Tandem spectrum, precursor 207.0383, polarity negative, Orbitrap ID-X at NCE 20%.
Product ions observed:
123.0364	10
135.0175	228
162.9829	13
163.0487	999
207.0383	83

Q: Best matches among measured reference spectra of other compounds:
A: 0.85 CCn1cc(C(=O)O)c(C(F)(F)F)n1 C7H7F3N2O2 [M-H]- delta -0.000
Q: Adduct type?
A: [M-H]-
Q: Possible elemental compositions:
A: C12H10ClF (+0.3 ppm), C5H12N4OS2 (+1.6 ppm), C7H7F3N2O2 (-1.9 ppm), C10H6F2N2O (+3.6 ppm), C8H11F2O2P (-4.3 ppm)
Q: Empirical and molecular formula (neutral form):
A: C7H7F3N2O2
Q: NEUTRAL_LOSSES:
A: CO2 (carbon dioxide) to 163.0487
Q: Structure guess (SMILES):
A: CCn1ncc(C(=O)O)c1C(F)(F)F
